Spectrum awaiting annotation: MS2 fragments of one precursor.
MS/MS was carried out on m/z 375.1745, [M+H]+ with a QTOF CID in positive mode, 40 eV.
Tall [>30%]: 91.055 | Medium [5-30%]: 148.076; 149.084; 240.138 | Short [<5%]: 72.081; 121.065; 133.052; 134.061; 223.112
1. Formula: C20H26N2O3S
2. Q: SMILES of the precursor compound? O=S(=O)(Cc1ccccc1)NCC(c1ccc(OC)cc1)N1CCCC1
